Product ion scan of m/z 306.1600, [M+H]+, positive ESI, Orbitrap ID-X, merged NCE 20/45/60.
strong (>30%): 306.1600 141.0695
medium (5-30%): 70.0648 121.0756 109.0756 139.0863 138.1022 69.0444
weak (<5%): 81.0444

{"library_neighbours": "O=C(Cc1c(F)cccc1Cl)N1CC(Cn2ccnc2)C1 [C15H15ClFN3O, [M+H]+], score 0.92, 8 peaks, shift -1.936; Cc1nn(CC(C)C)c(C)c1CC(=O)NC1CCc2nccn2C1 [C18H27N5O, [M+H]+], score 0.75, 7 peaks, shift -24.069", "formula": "C19H19N3O", "groups": "amide; benzene ring; imidazole", "smiles": "O=C(Cc1cccc2ccccc12)N1CC(Cn2ccnc2)C1"}
